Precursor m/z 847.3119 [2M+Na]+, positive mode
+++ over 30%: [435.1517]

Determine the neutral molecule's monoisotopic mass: 412.1610. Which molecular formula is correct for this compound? C20H23F3N2O4. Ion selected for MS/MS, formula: C40H46F6N4NaO8+. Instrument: Bruker timsTOF Pro 2. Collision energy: 40 eV. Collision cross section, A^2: 281.2.
